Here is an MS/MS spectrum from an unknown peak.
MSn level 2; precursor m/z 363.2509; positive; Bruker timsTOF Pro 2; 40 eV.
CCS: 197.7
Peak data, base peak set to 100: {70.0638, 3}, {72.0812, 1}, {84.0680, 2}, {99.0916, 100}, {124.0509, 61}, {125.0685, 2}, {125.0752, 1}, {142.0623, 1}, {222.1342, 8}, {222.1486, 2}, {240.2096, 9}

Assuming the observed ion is [M+H]+, M is 363.2509 - 1.0073 = 362.2436 Da.
formula_candidates=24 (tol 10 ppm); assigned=C18H30N6O2; error=+1.7 ppm; rdbe=7
Peak-by-peak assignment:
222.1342 C10H16N5O+, loss of C8H15NO
124.0509 C5H6N3O+, loss of C13H25N3O
99.0916 C5H11N2+, loss of C13H20N4O2
Fragment-to-structure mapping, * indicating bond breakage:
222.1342 *CN1CCN(C(=O)Nc2ccnn2C)CC1
124.0509 *C(=O)Nc1ccnn1C
99.0916 *CN1CCN(*)CC1
Note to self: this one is CC1CC(C)CN(C(=O)CN2CCN(C(=O)Nc3ccnn3C)CC2)C1, C18H30N6O2.
